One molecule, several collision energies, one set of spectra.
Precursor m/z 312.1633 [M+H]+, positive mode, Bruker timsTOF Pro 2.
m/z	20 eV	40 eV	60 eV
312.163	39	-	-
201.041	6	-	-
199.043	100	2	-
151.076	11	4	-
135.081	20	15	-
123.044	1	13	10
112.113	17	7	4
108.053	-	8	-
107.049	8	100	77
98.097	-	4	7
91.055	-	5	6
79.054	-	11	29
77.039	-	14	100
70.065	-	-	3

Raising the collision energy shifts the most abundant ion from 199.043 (C9H11O3S+) to 77.039 (C6H5+).
formula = C16H25NO3S
smiles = CCOc1cc(C)ccc1S(=O)(=O)N1CC(C)CC(C)C1
